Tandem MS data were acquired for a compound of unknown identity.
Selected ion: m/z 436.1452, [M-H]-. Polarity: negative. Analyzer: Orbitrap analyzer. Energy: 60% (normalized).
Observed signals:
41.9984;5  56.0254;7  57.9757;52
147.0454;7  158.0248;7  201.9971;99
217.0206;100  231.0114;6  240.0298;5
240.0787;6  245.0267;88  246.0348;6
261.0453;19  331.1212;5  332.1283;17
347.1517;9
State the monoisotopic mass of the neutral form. 437.1522. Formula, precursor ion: C22H22N5O3S-. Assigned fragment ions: 261.0453 C11H9N4O2S-, 147.0454 C9H7O2-, 57.9757 CNS-, 41.9984 CNO-. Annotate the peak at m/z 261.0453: C11H9N4O2S-. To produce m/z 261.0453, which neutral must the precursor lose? C11H13NO. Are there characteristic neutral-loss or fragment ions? 41.9984 = cyanate. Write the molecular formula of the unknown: C22H23N5O3S. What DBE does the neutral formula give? 14. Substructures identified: amide; methoxy; thioether; benzene ring; furan. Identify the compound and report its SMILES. COc1cccc2cc(-c3nnc(SCC(=O)Nc4ccccc4C(C)C)n3N)oc12.
